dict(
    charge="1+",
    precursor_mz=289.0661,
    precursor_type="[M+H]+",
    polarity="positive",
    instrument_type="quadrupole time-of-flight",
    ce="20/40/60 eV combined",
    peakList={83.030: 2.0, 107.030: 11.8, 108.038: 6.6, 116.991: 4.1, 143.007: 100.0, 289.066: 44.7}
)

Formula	C14H10ClFN4
Smiles	Fc1ccc(Cl)c(Cn2ccnc2-c2cnccn2)c1
